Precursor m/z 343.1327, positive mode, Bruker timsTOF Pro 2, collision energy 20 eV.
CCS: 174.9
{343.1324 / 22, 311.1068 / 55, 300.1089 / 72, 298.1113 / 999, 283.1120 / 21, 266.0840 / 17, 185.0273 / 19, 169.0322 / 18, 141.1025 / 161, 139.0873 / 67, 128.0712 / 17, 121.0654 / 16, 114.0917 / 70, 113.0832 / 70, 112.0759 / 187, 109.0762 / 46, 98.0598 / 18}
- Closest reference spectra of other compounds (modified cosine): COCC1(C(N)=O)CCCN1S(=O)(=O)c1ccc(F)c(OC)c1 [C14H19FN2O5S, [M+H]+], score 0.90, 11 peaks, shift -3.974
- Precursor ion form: [M+H]+
- Formula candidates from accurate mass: C21H20F2S (+0.1 ppm), C14H20FN4O3P (-0.8 ppm), C15H20ClFN4O2 (-1.3 ppm), C15H22N2O5S (+1.4 ppm), C14H24ClFO6 (+2.6 ppm); 75 CHNOPSFCl formulas within 10 ppm
- What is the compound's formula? C15H22N2O5S
- Determine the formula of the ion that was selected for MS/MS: C15H23N2O5S+
- Determine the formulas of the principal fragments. 311.1068 C14H19N2O4S+; 298.1113 C14H20NO4S+; 141.1025 C7H13N2O+; 139.0873 C7H11N2O+; 114.0917 C6H12NO+; 113.0832 C6H11NO+; 112.0759 C6H10NO+; 109.0762 C6H9N2+
- Translate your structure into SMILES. c1(S(=O)(=O)N2CCCC2(COC)C(N)=O)cccc(COC)c1
- Proposed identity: 2-(methoxymethyl)-1-[3-(methoxymethyl)benzenesulfonyl]pyrrolidine-2-carboxamide
